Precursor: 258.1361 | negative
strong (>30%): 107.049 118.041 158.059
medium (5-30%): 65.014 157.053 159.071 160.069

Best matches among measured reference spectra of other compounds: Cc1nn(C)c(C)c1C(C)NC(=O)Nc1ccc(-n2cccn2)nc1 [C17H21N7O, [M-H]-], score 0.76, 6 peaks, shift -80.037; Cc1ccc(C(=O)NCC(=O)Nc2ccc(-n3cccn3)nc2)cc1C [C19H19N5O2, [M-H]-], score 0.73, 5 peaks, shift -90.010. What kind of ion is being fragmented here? [M-H]-. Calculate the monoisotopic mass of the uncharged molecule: 259.1433. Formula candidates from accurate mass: C13H17N5O (+0.3 ppm), C13H25NS2 (+2.1 ppm), C12H22ClN3O (-6.8 ppm); 8 CHNOPSFCl formulas within 10 ppm. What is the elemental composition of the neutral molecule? C13H17N5O. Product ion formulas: 157.053 C8H5N4-, 118.041 C6H4N3-, 65.014 C3HN2-. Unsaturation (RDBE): 8. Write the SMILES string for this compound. n1cccn1-c1ccc(NC(=O)NCC(C)C)cn1. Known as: 3-(2-methylpropyl)-1-[6-(1H-pyrazol-1-yl)pyridin-3-yl]urea. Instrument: Bruker timsTOF Pro 2. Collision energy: 60 eV. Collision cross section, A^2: 166.1.
